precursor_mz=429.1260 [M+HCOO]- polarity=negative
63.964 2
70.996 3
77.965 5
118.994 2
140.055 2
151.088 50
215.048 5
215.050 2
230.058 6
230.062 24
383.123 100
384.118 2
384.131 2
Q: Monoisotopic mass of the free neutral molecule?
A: 384.1290
Q: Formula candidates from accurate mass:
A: C16H24N4O3S2 (-3.1 ppm), C11H19ClF6N6 (+3.7 ppm), C12H21FN4O9 (-3.8 ppm), C12H20N10OS2 (+3.9 ppm); 135 CHNOPSFCl formulas within 10 ppm
Q: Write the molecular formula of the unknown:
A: C16H24N4O3S2
Q: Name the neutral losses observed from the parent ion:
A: CH2O2 (formic acid from the adduct) to 383.123
Q: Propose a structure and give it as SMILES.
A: CC(C)c1nc(CCNS(=O)(=O)c2cnn(C3CCOCC3)c2)cs1
Q: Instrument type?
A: Bruker timsTOF Pro 2
Q: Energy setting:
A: stepped 20/40/60 eV
Q: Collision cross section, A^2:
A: 204.4
